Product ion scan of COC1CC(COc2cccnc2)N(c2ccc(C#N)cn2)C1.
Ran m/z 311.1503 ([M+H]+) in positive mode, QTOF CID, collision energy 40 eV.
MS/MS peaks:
major: [216.112	156.067]
moderate: [294.109	267.071	257.072]
minor: [256.091	235.052	149.060 [C9H9O2+]]
